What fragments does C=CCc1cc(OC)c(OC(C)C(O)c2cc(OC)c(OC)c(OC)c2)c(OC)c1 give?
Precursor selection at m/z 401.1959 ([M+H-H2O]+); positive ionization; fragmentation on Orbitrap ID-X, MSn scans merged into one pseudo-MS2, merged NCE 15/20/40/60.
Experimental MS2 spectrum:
Large: 193.086 133.065
Medium: 118.041 165.091 91.054 79.054 90.046 105.070
